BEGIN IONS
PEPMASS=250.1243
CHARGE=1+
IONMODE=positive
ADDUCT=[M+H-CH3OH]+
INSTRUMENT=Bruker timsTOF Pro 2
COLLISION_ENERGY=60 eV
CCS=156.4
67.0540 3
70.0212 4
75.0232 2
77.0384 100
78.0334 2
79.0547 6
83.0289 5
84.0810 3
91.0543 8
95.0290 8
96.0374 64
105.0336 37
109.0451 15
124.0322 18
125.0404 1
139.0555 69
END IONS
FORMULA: C15H20FNO3
SMILES: COCC1CCC1NC(=O)Cc1ccc(OC)c(F)c1
NAME: 2-(3-fluoro-4-methoxyphenyl)-N-[(1R,2S)-2-(methoxymethyl)cyclobutyl]acetamide
